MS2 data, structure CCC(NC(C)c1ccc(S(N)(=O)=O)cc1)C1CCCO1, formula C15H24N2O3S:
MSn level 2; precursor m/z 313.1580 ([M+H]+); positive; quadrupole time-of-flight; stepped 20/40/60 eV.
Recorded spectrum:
large (>30%): 103.0544	113.0965	120.0812	121.0652	130.1233	184.0437	313.1588
medium (5-30%): 71.0492	77.0386	91.0544	104.0618	105.0693
CCS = 178.3
